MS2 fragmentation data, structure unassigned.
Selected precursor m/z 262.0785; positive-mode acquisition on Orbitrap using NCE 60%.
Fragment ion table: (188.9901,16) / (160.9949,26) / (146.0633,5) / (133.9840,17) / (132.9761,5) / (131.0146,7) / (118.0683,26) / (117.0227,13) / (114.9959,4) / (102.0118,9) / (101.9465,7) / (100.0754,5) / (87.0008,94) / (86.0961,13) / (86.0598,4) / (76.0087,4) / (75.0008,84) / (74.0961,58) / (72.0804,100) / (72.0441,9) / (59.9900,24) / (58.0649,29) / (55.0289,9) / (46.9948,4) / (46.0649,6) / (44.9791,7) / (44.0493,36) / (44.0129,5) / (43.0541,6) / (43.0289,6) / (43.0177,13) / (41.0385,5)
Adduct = [M+H]+
Precursor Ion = C8H16N5OS2+
Fragments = 74.0961 C4H12N+, 72.0804 C4H10N+, 44.0493 C2H6N+
Formula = C8H15N5OS2
Rdbe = 4
Groups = amide; thioether
Smiles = C(C)N(CC)C(=O)CSc1n[nH]c(=S)n1N
